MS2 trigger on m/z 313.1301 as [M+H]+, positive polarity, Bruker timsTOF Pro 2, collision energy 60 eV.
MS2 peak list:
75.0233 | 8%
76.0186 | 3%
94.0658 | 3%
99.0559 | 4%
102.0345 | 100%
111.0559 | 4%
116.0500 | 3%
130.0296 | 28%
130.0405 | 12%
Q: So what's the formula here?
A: C16H16N4O3
Q: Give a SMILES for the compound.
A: Cn1cc(OC2COCC2NC(=O)c2ccc(C#N)cc2)cn1
